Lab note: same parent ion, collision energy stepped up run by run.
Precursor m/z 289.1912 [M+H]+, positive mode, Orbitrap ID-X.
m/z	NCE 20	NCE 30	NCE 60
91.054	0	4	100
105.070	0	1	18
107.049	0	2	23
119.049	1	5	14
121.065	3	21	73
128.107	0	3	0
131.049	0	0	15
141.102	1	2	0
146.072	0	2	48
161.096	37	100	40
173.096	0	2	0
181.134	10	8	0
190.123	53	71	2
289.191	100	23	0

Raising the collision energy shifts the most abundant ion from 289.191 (C17H25N2O2+) to 91.054 (C7H7+).
Which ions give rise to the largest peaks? 190.123 C12H16NO+, 161.096 C11H13O+, 146.072 C10H10O+, 131.049 C9H7O+, 121.065 C8H9O+, 119.049 C8H7O+, 107.049 C7H7O+, 105.070 C8H9+
Top-ranked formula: C17H24N2O2
SMILES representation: COc1ccccc1C1CCCN1CC(=O)NCC1CC1
